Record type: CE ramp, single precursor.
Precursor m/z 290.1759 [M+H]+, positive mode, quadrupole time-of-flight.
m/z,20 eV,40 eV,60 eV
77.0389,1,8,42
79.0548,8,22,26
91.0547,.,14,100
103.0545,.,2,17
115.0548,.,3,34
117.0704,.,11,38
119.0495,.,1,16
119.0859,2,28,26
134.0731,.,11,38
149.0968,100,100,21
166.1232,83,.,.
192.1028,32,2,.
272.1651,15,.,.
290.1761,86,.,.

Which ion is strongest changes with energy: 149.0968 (C10H13O+) at the low end, 91.0547 (C7H7+) at the high end.
{"formula": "C17H23NO3", "smiles": "COc1cc(CCNC(=O)C2CC3CCC2O3)ccc1C"}
